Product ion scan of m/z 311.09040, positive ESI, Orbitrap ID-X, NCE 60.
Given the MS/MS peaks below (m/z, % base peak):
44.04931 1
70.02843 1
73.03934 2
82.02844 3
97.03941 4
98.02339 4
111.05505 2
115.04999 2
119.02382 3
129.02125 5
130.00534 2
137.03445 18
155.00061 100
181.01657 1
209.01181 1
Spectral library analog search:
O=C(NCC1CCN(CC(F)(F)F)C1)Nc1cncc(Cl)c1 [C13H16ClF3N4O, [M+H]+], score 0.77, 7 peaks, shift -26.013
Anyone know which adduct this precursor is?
[M+H]+
Suggest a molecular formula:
C13H15ClN4O3
Please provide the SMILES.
CC(C)N1C(=O)CC(NC(=O)Nc2cncc(Cl)c2)C1=O
